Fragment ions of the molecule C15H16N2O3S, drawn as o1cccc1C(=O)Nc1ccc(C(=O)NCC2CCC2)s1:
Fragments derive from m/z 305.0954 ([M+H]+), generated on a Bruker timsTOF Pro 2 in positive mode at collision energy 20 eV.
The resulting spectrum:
95.0133 13
151.0210 3
194.0275 27
220.0068 89
237.0335 30
305.0962 100
